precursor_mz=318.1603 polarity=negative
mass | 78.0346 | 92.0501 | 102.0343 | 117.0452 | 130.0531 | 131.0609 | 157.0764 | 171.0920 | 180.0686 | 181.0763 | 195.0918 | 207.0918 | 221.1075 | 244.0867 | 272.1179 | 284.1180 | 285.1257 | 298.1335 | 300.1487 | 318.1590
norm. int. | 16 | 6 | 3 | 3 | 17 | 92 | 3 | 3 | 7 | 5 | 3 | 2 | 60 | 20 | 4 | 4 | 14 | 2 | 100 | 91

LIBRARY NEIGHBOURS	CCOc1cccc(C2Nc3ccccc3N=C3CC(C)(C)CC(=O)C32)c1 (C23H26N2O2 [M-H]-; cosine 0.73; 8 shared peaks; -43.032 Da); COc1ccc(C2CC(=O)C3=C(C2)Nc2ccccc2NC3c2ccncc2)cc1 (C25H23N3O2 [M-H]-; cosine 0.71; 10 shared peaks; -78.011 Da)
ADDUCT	[M-H]-
NEUTRAL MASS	319.1685
CANDIDATE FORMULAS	C10H19F2N9O (-1.5 ppm), C9H23F2N5O5 (+2.7 ppm), C20H21N3O (-2.8 ppm), C14H26ClF4N (-4.4 ppm), C13H26N3O4P (+4.6 ppm); 11 CHNOPSFCl formulas within 5 ppm
FORMULA	C20H21N3O
PRECURSOR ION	C20H20N3O-
FRAGMENTS	300.1487 C20H18N3-, 285.1257 C19H15N3-, 244.0867 C16H10N3-, 221.1075 C15H13N2-, 180.0686 C12H8N2-, 131.0609 C8H7N2-, 130.0531 C8H6N2-, 78.0346 C5H4N-
SMILES	CC1(C)CC(=O)C2=C(C1)Nc1ccccc1NC2c1ccccn1
INSTRUMENT	Orbitrap ID-X, MSn scans merged into one pseudo-MS2
COLLISION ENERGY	NCE 20/30/40/60 merged
